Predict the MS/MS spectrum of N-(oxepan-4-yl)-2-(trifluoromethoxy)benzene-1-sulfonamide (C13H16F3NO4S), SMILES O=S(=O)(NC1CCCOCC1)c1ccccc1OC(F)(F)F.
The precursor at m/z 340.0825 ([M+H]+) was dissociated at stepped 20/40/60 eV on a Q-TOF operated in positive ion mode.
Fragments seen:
**big peaks (> 30 %)** 81.0709 [C6H9+] 99.0813 [C6H11O+]
**mid-size peaks (5–30 %)** 77.0396 79.0552 95.0310 222.0030 [C7H6F2NO3S+]
**small peaks (≤ 5 %)** 201.9977 224.9852
